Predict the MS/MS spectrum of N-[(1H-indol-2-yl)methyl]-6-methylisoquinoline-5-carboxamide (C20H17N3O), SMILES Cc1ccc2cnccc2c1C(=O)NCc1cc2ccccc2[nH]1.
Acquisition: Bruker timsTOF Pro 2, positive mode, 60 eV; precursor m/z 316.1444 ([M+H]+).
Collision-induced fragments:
{mz 77.039 abund 30 (C6H5+), mz 103.055 abund 62, mz 115.055 abund 238 (C9H7+), mz 128.050 abund 29 (C9H6N+), mz 130.066 abund 269 (C9H8N+), mz 141.058 abund 120 (C10H7N+), mz 142.066 abund 999 (C10H8N+), mz 144.080 abund 31, mz 170.061 abund 289 (C11H8NO+), mz 187.087 abund 26 (C11H11N2O+)}
Ion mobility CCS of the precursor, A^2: 174.4
